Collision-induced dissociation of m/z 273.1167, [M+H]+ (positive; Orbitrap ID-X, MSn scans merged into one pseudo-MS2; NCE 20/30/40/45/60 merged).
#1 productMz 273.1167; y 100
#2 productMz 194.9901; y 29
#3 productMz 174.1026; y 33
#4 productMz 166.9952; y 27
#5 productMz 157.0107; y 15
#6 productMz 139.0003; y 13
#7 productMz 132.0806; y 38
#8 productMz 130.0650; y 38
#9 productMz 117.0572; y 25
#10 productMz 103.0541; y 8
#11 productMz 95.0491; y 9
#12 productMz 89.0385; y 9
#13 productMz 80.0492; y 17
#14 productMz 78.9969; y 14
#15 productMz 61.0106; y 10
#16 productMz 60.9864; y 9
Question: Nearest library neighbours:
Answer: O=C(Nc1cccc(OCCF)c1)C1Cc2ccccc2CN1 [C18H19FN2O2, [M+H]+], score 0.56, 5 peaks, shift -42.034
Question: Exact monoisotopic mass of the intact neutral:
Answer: 272.1096
Question: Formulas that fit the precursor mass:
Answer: C14H16N4S (-0.5 ppm), C8H15F3N4O3 (-0.7 ppm), C9H19F2N2O3P (-2.6 ppm), C9H20O9 (-4.8 ppm); 12 CHNOPSFCl formulas within 5 ppm
Question: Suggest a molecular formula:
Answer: C14H16N4S
Question: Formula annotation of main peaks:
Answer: 132.0806 C9H10N+; 130.0650 C9H8N+; 117.0572 C8H7N+
Question: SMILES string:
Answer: c1cncc(C2CCCN2c2nc(C3CC3)ns2)c1
